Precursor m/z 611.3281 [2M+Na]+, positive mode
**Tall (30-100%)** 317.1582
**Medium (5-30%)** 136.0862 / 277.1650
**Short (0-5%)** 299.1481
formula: C14H22N4O3
fragments: 317.1582 C14H22N4NaO3+, 299.1481 C14H20N4NaO2+, 136.0862 C7H10N3+
smiles: CCn1cc(C(=O)N2CCCC2(COC)C(=O)NC)cn1
instrument: Bruker timsTOF Pro 2
collision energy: 60 eV
ccs: 243.0
